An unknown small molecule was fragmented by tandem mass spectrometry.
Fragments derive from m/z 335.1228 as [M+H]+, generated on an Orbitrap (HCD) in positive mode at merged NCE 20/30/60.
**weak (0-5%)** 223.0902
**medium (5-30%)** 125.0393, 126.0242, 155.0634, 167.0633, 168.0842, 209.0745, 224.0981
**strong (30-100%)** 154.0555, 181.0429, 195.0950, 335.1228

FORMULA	C17H19FN2O2S
SMILES	CCC(Oc1ccc(F)cc1)C(=O)Nc1nc2c(s1)CCCC2
